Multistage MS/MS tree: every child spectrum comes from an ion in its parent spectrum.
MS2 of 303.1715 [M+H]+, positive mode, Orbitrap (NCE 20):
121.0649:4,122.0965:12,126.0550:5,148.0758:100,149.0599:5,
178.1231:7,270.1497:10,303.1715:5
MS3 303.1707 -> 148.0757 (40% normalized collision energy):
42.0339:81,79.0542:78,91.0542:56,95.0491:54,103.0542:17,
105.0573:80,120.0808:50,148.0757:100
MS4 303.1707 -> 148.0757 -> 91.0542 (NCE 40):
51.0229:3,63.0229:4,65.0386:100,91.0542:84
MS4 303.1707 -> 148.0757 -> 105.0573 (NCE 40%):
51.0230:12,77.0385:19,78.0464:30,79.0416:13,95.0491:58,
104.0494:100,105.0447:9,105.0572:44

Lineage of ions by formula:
C17H23N2O3+ -(C8H13NO2)-> C9H10NO+ -(C2H3NO)-> C7H7+
C17H23N2O3+ -(C8H13NO2)-> C9H10NO+ -(C2H3O)-> C7H7N+
1. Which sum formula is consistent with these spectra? C17H22N2O3
2. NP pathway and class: Polyketides / Linear polyketides
3. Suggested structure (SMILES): CC(C=CC(=O)NO)=CC(C)C(=O)c1ccc(N(C)C)cc1
4. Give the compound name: trichostatin A
